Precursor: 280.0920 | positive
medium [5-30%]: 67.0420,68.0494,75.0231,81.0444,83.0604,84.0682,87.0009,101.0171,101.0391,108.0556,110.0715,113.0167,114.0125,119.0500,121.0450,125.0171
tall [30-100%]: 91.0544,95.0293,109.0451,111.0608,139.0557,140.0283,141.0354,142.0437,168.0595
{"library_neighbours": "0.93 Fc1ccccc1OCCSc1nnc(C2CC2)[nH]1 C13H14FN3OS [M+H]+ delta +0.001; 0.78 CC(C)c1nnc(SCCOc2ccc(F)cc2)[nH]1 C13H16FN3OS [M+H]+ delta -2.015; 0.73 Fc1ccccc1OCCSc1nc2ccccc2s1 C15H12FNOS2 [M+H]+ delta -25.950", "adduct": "[M+H]+", "neutral_mass": "279.0842", "candidate_formulas": "C5H16ClF2N7S (+1.0 ppm), C13H14FN3OS (+2.0 ppm), C10H15F2N3O2S (-2.1 ppm), C10H12F3N3O3 (+5.9 ppm), C11H18ClNO5 (-9.4 ppm); 32 CHNOPSFCl formulas within 10 ppm", "formula": "C13H14FN3OS", "fragments": "168.0595 C7H10N3S+; 142.0437 C5H8N3S+; 140.0283 C5H6N3S+; 139.0557 C8H8FO+; 111.0608 C7H8F+; 109.0451 C7H6F+; 95.0293 C6H4F+; 91.0544 C7H7+", "smiles": "Fc1cccc(OCCSc2nnc(C3CC3)[nH]2)c1", "instrument": "Bruker timsTOF Pro 2", "collision_energy": "40 eV", "ccs": "163.0"}
